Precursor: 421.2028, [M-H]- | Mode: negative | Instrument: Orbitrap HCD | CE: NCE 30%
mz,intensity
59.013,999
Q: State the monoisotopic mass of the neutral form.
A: 422.2105
Q: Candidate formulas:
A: C23H31FO6 (-0.9 ppm), C26H30O5 (+1.8 ppm), C16H28F6N4O2 (-3.7 ppm), C17H35N4O4PS (-3.8 ppm), C21H39ClO2S2 (+4.9 ppm); 53 CHNOPSFCl formulas within 5 ppm
Q: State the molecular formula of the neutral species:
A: C23H31FO6
Q: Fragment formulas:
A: 59.013 C2H3O2-
Q: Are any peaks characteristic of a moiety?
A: 59.013 = acetate or sugar cross-ring ion
Q: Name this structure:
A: Fludrocortisone acetate
Q: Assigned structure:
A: CC(=O)OCC(=O)C1(O)CCC2C3CCC4=CC(=O)CCC4(C)C3(F)C(O)CC21C
